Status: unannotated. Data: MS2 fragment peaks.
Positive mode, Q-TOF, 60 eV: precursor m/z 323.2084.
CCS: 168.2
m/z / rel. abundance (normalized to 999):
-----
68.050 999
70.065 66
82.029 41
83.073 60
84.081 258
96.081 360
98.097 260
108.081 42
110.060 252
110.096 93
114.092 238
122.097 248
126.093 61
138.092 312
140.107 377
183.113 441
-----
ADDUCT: [M+H]+
DIAGNOSTIC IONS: 70.065 = pyrrolinium (proline/pyrrolidine immonium)
FORMULA: C16H26N4O3
RDBE: 6
GROUPS: tertiary amine; urea; morpholine; pyrrolidine
SMILES: Cc1noc(C)c1CN(C)C(=O)NCC1CN2CCCC2CO1
